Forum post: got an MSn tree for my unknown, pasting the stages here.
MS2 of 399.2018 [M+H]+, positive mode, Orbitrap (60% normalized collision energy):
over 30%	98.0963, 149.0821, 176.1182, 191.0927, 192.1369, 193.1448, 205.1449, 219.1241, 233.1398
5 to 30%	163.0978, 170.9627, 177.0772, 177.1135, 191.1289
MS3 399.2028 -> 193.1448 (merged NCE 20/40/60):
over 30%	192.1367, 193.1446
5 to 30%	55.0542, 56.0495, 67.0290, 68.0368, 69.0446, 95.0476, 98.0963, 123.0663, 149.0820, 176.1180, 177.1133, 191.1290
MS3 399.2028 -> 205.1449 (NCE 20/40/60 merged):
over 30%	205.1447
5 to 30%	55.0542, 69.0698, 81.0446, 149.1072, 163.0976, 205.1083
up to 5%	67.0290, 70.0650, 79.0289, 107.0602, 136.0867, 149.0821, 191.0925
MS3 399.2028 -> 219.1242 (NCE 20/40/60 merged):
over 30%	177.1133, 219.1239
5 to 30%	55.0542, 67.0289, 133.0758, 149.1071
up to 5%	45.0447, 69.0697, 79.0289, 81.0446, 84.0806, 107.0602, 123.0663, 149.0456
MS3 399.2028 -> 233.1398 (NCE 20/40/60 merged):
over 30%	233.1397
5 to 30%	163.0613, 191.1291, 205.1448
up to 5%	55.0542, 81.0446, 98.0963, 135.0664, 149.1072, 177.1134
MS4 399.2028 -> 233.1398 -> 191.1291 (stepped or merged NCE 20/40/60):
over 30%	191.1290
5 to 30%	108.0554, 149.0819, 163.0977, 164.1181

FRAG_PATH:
C21H27N4O4+ -(C11H10O4)-> C10H17N4+
C21H27N4O4+ -(C10H10O4)-> C11H17N4+
C21H27N4O4+ -(C10H12O3)-> C11H15N4O+
C21H27N4O4+ -(C9H10O3)-> C12H17N4O+ -(C2H2O)-> C10H15N4+
Q: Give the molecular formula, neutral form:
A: C21H26N4O4
Q: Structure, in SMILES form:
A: COc1cc(C(C)=O)ccc1OCC(=O)Nc1cc(N2CCC(C)CC2)ncn1
